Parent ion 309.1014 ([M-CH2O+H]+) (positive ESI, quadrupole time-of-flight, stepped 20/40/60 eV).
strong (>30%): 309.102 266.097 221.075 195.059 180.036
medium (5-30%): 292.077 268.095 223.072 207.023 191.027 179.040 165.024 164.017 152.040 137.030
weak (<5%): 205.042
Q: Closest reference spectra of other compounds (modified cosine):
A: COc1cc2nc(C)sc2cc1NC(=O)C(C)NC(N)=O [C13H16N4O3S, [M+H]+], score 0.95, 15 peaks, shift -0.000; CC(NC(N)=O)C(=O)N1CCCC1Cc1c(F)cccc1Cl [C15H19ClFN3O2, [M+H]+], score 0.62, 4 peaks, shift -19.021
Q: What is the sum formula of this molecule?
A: C16H19ClN2O4
Q: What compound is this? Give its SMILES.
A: C1COc2cc(CC(=O)N3CCC(C(N)=O)C3)cc(Cl)c2OC1
